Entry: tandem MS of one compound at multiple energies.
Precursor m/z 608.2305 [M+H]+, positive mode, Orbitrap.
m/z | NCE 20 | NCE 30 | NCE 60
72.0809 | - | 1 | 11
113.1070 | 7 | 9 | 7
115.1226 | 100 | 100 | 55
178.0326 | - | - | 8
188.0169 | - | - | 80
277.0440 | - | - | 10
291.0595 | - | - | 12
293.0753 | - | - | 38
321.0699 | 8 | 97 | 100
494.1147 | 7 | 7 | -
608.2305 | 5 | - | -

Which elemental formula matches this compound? C32H32F3N5O2S
Inferred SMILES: CCN1CCN(Cc2ccc(NC(=O)c3ccc(C)c(NC(=O)c4cncc(-c5cccs5)c4)c3)cc2C(F)(F)F)CC1
State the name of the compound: ALW-II-41-27
